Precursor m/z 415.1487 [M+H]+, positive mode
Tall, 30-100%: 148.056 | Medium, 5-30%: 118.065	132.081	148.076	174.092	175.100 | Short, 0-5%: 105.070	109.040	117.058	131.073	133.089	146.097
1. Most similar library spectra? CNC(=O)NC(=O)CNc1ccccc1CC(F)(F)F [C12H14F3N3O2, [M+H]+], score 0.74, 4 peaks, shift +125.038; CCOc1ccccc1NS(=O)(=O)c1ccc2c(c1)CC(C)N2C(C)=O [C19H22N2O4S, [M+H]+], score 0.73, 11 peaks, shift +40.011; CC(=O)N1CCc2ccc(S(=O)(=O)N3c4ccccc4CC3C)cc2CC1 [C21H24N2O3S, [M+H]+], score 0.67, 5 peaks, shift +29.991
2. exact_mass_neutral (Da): 414.1413
3. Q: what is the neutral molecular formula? C22H23FN2O3S
4. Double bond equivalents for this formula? 12
5. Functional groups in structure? amide, aniline nitrogen, sulfonamide, benzene ring, aryl fluoride
6. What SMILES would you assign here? CC(=O)N1c2ccc(S(=O)(=O)N3CC4(CCC4)c4c(F)cccc43)cc2CC1C
7. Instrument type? Orbitrap ID-X
8. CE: 60% (normalized)
